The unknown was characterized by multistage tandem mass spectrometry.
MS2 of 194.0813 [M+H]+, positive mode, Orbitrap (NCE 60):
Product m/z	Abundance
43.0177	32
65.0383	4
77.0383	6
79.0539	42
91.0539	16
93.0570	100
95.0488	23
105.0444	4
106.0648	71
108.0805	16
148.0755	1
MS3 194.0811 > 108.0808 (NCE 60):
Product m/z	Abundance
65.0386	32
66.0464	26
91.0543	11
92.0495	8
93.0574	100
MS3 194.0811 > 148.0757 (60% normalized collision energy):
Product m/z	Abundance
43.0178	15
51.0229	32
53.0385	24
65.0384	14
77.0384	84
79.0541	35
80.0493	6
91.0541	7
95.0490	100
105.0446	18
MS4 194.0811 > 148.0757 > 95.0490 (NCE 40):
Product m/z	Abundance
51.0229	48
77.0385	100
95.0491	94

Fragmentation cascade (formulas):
C10H12NO3+ -(C3H2O3)-> C7H10N+
C10H12NO3+ -(CH2O2)-> C9H10NO+ -(C3H3N)-> C6H7O+
{"formula": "C10H11NO3", "name": "5-acetamido-2-methylbenzoic acid", "smiles": "CC(=O)Nc1ccc(C)c(C(=O)O)c1"}
